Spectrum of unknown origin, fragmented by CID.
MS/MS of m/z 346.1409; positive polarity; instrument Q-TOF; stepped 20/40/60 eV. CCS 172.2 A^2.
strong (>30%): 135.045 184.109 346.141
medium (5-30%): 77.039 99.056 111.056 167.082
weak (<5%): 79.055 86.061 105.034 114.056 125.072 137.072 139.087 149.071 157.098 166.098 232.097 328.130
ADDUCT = [M+H]+
NEUTRAL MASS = 345.1325
PRECURSOR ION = C17H20N3O5+
DIAGNOSTIC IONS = 135.045 = methylenedioxybenzyl or methoxybenzoyl, 77.039 = phenyl
FORMULA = C17H19N3O5
SMILES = Cn1cc(OC2COCC2NC(=O)Cc2ccc3c(c2)OCO3)cn1
